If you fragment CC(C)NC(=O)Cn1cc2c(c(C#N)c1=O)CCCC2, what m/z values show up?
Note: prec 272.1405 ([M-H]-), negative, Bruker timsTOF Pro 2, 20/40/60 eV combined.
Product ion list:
156.0322=4% [C9H4N2O-], 157.0417=7% [C9H5N2O-], 169.0404=11% [C10H5N2O-], 171.0562=84% [C10H7N2O-], 185.0722=18% [C11H9N2O-], 187.0874=3% [C11H11N2O-], 213.0671=10% [C12H9N2O2-], 272.1410=100% [C15H18N3O2-]
CCS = 168.5
